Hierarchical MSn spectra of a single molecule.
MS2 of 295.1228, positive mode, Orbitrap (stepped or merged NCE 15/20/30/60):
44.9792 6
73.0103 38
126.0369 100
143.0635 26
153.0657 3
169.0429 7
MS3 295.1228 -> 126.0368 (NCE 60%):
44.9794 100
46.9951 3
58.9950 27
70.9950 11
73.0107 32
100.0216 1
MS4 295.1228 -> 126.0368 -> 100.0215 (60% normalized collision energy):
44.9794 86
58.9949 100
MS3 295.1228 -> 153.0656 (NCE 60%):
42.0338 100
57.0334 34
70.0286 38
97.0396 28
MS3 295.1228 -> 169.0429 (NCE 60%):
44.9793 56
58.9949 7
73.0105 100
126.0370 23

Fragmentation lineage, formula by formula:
C13H19N4O2S+ -(C7H11N3O2)-> C6H8NS+ -(C2H2)-> C4H6NS+
C13H19N4O2S+ -(C6H10N2S)-> C7H9N2O2+
C13H19N4O2S+ -(C6H10N2O)-> C7H9N2OS+
Question: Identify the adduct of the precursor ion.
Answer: [M+H]+
Question: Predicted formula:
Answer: C13H18N4O2S
Question: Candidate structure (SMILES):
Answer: s1c(C)cnc1C(C)NC(=O)Nc1c(C)noc1CC
